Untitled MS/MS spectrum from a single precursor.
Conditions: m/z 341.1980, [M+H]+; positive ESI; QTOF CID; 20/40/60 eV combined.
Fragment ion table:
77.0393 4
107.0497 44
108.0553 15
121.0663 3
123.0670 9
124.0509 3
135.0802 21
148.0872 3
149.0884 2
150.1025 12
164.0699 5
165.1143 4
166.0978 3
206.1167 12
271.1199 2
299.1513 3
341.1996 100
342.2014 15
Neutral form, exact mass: 340.1899
PRECURSOR_FORMULA: C19H25N4O2+
Annotate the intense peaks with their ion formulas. 165.1143 C8H13N4+, 135.0802 C9H11O+, 123.0670 C5H7N4+, 107.0497 C7H7O+, 77.0393 C6H5+
Note: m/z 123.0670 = C5H7N4+
The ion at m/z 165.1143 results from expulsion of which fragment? C11H12O2
Which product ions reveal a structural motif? 107.0497 = hydroxybenzyl, 77.0393 = phenyl
Proposed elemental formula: C19H24N4O2
RDB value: 10
Which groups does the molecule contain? benzene ring; pyrazole
SMILES: CCOc1ccc(CCc2nc(-c3cn(C)nc3C(C)C)no2)cc1
